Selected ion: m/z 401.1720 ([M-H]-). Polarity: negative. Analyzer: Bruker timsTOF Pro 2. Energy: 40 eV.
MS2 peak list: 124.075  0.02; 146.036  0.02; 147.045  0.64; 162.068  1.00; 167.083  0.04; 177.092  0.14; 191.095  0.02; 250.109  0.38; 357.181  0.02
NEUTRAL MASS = 402.1791
PRECURSOR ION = C21H25N2O6-
FRAGMENTS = 250.109 C13H16NO4-, 177.092 C11H13O2-, 167.083 C8H11N2O2-, 162.068 C10H10O2-, 147.045 C9H7O2-
FORMULA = C21H26N2O6
RDBE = 10
GROUPS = carboxylic acid, amide, methoxy, benzene ring
SMILES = C(=O)(CCc1c(C)noc1C)N1CCc2cc(OC)c(OC)cc2C1CC(=O)O
